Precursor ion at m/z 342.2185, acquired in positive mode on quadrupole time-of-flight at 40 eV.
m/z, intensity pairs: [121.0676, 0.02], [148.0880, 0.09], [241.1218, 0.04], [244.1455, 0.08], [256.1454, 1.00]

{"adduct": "[M+H]+", "formula": "C20H27N3O2", "smiles": "COc1ccc(Cc2c(C)nc(NCCC3(O)CCC3)nc2C)cc1"}
